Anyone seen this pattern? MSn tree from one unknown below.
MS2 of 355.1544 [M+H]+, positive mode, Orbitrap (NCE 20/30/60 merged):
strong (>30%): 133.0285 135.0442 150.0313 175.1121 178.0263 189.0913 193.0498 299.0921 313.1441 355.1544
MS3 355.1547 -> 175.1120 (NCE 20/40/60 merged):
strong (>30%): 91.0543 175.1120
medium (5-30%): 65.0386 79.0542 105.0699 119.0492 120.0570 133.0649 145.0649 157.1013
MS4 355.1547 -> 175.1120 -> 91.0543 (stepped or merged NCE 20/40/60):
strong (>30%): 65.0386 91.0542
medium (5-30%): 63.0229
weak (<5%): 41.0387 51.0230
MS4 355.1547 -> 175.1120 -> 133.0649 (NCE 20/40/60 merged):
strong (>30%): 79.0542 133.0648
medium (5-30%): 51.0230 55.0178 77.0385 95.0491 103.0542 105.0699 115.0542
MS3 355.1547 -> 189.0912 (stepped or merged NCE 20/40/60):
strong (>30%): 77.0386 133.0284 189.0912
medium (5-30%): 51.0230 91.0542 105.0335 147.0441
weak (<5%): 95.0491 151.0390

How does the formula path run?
C21H23O5+ -(C9H8O4)-> C12H15O+ -(C5H8O)-> C7H7+
C21H23O5+ -(C9H8O4)-> C12H15O+ -(C3H6)-> C9H9O+
C21H23O5+ -(C9H10O3)-> C12H13O2+
Formula	C21H22O5
Np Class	Shikimates and Phenylpropanoids > Flavonoids > Chalcones
Smiles	COc1c(C=CC(=O)c2ccc(O)c(CC=C(C)C)c2)ccc(O)c1O
Name	Licochalcone D
